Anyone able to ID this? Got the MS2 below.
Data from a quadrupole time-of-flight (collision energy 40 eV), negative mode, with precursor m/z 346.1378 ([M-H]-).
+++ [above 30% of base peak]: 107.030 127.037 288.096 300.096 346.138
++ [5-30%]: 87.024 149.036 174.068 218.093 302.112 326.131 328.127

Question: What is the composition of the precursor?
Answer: C18H18F2N3O2-
Question: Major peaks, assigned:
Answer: 328.127 C18H16F2N3O-; 326.131 C18H17FN3O2-; 302.112 C16H14F2N3O-; 300.096 C16H12F2N3O-; 288.096 C15H12F2N3O-; 218.093 C11H12N3O2-; 127.037 C7H5F2-; 107.030 C7H4F-
Question: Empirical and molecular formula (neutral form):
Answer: C18H19F2N3O2
Question: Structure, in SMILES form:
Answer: n1c(N2CCOCC2)ccc(NC(=O)c2cccc(C(F)F)c2)c1C
Question: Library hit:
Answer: 3-(difluoromethyl)-N-[2-methyl-6-(morpholin-4-yl)pyridin-3-yl]benzamide
